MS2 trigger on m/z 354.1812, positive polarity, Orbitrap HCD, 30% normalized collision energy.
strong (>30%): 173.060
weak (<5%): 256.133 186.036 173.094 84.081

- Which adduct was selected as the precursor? [M+H]+
- If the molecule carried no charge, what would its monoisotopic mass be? 353.1739
- Chemical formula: C20H23N3O3
- Identify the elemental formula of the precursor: C20H24N3O3+
- Which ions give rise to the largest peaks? 173.060 C11H9O2+
- Calc. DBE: 11
- Structure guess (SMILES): CCc1ccc2occ(C(=O)N3CCCCC3c3noc(CC)n3)c2c1
- Name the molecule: 2-(5-ethyl-1,2,4-oxadiazol-3-yl)-1-(5-ethyl-1-benzofuran-3-carbonyl)piperidine
